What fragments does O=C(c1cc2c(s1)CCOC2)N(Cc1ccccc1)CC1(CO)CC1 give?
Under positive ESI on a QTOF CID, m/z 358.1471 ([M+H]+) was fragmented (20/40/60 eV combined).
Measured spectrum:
91.055:100[C7H7+] 109.011:7[C6H5S+] 129.070:6 137.007:27[C7H5OS+] 145.102:6[C11H13+] 146.097:4[C10H12N+] 167.017:29[C8H7O2S+] 174.128:67[C12H16N+] 251.074:6[C13H15O3S+] 358.149:64[C20H24NO3S+]
Ion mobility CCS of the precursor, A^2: 191.9
